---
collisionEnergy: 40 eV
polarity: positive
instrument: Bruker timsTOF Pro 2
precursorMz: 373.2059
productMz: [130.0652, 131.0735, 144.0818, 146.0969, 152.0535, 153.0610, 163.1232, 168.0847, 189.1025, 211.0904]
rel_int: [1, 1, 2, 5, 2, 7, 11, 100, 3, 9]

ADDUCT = [M+H]+
NEUTRAL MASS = 372.1984
PRECURSOR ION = C20H29N4OS+
FRAGMENTS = 211.0904 C10H15N2OS+, 168.0847 C9H14NS+, 163.1232 C10H15N2+
FORMULA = C20H28N4OS
RDBE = 9
GROUPS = urea, pyridine, piperidine, thiazole
SMILES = CC(NC(=O)N1CCC(c2ccncc2)CC1)c1nc(C(C)(C)C)cs1
